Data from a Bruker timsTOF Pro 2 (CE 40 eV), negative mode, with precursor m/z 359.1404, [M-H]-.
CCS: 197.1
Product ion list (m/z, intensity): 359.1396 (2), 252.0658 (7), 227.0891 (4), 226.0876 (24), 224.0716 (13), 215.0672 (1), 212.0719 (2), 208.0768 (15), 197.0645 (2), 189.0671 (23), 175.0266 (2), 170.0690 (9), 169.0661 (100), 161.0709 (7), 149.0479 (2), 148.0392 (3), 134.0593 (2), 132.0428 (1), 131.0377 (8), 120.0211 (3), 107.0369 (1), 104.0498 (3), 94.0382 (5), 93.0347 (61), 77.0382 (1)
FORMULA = C22H20N2O3
NAME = N-benzyl-2-[(4-phenoxyphenyl)formamido]acetamide
SMILES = O=C(CNC(=O)c1ccc(Oc2ccccc2)cc1)NCc1ccccc1
